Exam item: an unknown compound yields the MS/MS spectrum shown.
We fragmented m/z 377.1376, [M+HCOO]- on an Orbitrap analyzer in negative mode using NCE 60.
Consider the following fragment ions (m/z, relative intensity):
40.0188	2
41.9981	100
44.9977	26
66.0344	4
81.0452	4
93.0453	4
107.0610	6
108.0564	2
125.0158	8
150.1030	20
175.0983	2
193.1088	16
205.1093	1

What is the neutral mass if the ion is [M+HCOO]-? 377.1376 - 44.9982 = 332.1394 Da.
5 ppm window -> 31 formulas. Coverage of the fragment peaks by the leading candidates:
C15H17FN6O2 -0.9 ppm, 100%
C10H18ClFN10 +1.7 ppm, 100%
C16H21N4O2P -2.5 ppm, 100%
C17H21ClN4O -3.0 ppm, 100%
C17H21ClN4O and C15H17FN6O2 explain the fragments about equally well. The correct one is C17H21ClN4O (-3.0 ppm, RDBE 9).
Given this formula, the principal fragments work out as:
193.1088 C9H13N4O-, loss of C9H9ClO2
150.1030 C8H12N3-, loss of C10H10ClNO3
125.0158 C7H6Cl-, loss of C11H16N4O3
107.0610 C6H7N2-, loss of C12H15ClN2O3
41.9981 CNO-, loss of C17H22ClN3O2; cyanate
The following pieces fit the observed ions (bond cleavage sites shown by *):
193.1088 *NC(=O)c1cc(C2CCCN2C)[nH]n1
150.1030 *c1cc(C2CCCN2C)[nH]n1
125.0158 *Cc1ccc(Cl)cc1
Structure: CN1CCCC1c1cc(C(=O)NCCc2ccc(Cl)cc2)n[nH]1 (C17H21ClN4O).
